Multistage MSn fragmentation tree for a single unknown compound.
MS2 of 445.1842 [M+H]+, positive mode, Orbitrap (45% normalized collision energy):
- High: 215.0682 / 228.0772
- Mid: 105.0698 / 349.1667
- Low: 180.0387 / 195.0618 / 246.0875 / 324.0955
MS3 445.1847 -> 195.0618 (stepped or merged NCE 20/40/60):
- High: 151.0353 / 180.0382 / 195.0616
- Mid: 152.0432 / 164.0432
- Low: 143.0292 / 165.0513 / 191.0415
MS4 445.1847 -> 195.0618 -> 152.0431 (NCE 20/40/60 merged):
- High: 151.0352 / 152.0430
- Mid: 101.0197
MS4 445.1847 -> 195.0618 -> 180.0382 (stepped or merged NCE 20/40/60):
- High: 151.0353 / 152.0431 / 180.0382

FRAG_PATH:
C23H24F3N4O2+ -(C12H15FN4O)-> C11H9F2O+ -(C2H3O)-> C9H6F2+
C23H24F3N4O2+ -(C12H15FN4O)-> C11H9F2O+ -(CH3)-> C10H6F2O+
formula: C23H23F3N4O2
smiles: c1(CCNC(=O)c2cnn3c2NC(c2ccc(OC)cc2)CC3C(F)(F)F)ccccc1
